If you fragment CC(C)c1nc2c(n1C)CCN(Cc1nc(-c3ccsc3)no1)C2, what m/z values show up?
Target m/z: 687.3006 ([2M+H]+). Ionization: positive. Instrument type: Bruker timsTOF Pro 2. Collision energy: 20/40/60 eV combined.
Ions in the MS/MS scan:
Major (30-100%) at m/z 344.1548.
Moderate (5-30%) at m/z 151.1234	192.1501.
Ion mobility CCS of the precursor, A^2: 245.9
